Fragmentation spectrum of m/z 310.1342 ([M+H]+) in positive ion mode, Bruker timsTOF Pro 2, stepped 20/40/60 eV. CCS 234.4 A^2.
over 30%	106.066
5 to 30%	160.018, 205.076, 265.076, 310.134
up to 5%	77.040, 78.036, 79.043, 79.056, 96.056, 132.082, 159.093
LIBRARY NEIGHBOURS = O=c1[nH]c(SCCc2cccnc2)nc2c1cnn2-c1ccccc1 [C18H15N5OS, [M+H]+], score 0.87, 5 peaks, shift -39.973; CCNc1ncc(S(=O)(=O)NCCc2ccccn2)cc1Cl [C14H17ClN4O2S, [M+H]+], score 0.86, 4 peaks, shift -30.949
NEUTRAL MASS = 309.1259
CANDIDATE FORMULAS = C8H14F3N9O (-1.3 ppm), C13H19N5O2S (+3.2 ppm), C10H18ClF2N7 (-3.6 ppm), C10H23N5O2S2 (-7.7 ppm); 34 CHNOPSFCl formulas within 10 ppm
FORMULA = C13H19N5O2S
FRAGMENTS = 265.076 C11H13N4O2S+; 205.076 C6H13N4O2S+; 106.066 C7H8N+
GROUPS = sulfonamide; pyridine
SMILES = CC(c1cccnc1)n1cc(CCS(=O)(=O)N(C)C)nn1
